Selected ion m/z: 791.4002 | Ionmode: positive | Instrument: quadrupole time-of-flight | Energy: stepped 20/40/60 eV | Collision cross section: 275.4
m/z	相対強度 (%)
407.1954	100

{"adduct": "[2M+Na]+", "formula": "C22H28N2O4"}
